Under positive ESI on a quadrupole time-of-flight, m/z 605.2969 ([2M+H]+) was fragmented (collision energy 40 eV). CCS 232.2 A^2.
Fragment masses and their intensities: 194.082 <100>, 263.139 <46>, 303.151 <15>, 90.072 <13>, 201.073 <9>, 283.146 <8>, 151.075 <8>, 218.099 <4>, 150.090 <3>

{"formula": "C14H20F2N2O3", "groups": "methoxy, urea, benzene ring", "smiles": "CCCNC(=O)NCCc1ccc(OC)c(OC(F)F)c1"}
